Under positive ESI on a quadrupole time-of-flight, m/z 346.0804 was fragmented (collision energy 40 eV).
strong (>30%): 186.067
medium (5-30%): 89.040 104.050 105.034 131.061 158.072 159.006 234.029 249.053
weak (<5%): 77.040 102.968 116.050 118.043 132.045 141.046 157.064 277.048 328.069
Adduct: [M+H]+
Neutral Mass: 345.0718
Precursor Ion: C15H16N5OS2+
Fragments: 249.053 C12H13N2S2+, 234.029 C11H10N2S2+, 186.067 C10H8N3O+, 159.006 C5H7N2S2+, 158.072 C9H8N3+, 105.034 C7H5O+, 104.050 C7H6N+, 89.040 C7H5+
Diagnostic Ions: 105.034 = benzoyl
Formula: C15H15N5OS2
Rdbe: 11
Groups: amide, thioether, benzene ring, thiazole
Smiles: CSc1sc(NC(=O)c2ccc(Cn3cncn3)cc2)nc1C
Name: N-[4-methyl-5-(methylsulfanyl)-1,3-thiazol-2-yl]-4-[(1H-1,2,4-triazol-1-yl)methyl]benzamide
